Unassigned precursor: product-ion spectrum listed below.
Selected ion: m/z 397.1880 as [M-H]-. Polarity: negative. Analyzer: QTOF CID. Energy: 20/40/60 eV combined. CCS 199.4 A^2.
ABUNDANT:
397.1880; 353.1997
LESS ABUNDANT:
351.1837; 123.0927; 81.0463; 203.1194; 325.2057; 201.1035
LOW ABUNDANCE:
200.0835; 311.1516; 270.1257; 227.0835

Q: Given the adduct [M-H]-, what is the neutral mass? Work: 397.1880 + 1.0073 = 398.1953 Da.
For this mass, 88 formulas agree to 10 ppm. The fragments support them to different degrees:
C21H26N4O4 -0.3 ppm, 100%
C11H24F2N10O4 +0.7 ppm, 96%
C15H27N8O3P +2.3 ppm, 100%
C14H23FN10O3 +3.5 ppm, 100%
C19H31N2O5P -4.5 ppm, 99%
Equal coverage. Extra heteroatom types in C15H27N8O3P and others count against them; C21H26N4O4 stands (-0.3 ppm, RDBE 11).
Annotated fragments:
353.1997 C20H25N4O2-, loss of carbon dioxide (CO2)
351.1837 C20H23N4O2-, loss of formic acid (or H2O + CO) (CH2O2)
325.2057 C19H25N4O-, loss of C2O3
311.1516 C17H19N4O2-, loss of C4H6O2
203.1194 C12H15N2O-, loss of C9H10N2O3
201.1035 C12H13N2O-, loss of C9H12N2O3
200.0835 C11H10N3O-, loss of C10H15NO3
123.0927 C7H11N2-, loss of C14H14N2O4
81.0463 C4H5N2-, loss of C17H20N2O4
Bond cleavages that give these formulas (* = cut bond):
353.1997 *C1CCCCN1C(=O)c1cccc(NC(=O)c2cn(C(C)C)nc2C)c1
351.1837 *C1CCCCN1C(=O)c1cccc(NC(=O)c2cn(C(C)C)nc2C)c1
203.1194 *Nc1cccc(C(=O)N2CCCCC2*)c1
201.1035 *Nc1cccc(C(=O)N2CCCCC2*)c1
The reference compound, Cc1nn(C(C)C)cc1C(=O)Nc1cccc(C(=O)N2CCCCC2C(=O)O)c1, has the formula C21H26N4O4.
